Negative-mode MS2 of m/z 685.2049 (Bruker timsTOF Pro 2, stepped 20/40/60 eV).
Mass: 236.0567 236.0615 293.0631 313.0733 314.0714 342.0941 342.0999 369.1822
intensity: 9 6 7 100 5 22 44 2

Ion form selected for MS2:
[2M-H]-
What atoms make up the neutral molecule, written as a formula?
C18H17NO6
Give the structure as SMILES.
COC(=O)C(Cc1ccc(O)cc1)NC(=O)c1ccc2c(c1)OCO2
What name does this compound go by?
methyl 2-[(1,3-dioxaindan-5-yl)formamido]-3-(4-hydroxyphenyl)propanoate
